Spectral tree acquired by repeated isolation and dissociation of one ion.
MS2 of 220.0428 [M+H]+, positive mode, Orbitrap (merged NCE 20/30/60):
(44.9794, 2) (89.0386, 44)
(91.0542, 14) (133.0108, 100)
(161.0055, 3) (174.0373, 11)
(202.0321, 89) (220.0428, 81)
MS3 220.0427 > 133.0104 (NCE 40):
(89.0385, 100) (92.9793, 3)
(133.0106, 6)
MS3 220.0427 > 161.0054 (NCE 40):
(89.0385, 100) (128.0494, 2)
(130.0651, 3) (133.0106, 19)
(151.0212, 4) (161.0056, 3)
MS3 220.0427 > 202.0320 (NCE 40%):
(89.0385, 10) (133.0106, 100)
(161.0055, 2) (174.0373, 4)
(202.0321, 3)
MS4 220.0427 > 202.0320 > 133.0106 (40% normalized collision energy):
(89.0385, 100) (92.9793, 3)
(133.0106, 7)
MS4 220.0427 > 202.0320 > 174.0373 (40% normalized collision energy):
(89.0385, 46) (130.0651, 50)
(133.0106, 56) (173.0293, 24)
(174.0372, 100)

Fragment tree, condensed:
C11H10NO2S+ -(C2H5NO)-> C9H5OS+
C11H10NO2S+ -(H2O)-> C11H8NOS+ -(CO)-> C10H8NS+
FORMULA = C11H9NO2S
SMILES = Cc1nc(-c2ccccc2)c(C(=O)O)s1
